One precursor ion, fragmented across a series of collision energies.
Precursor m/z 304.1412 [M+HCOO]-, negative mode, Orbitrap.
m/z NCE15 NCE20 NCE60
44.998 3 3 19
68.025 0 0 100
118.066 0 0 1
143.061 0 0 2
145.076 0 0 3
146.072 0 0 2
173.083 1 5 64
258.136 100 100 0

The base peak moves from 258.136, C13H16N5O-, at the lowest energy to 68.025, C2H2N3-, at the highest.
Write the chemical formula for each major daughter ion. 258.136 C13H16N5O-, 173.083 C9H9N4-, 68.025 C2H2N3-. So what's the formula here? C13H17N5O. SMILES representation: C(C)(CN)C(=O)Nc1cccc(Cn2cncn2)c1. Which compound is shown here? 3-amino-2-methyl-N-{3-[(1H-1,2,4-triazol-1-yl)methyl]phenyl}propanamide.
